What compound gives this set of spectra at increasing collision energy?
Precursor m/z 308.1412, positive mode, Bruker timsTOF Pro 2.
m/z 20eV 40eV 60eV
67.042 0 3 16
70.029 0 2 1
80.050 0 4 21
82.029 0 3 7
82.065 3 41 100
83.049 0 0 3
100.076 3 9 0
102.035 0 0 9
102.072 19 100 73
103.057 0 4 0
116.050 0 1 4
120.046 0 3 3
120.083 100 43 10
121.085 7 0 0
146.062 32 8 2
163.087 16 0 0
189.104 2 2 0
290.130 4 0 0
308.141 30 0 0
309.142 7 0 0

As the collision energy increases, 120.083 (C5H11FNO+) gives way to 82.065 (C5H8N+) as the dominant ion.
{"adduct": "[M+H]+", "formula": "C15H18FN3O3", "smiles": "C1(CO)CC(F)CN1C(=O)NCCOc1ccc(C#N)cc1"}
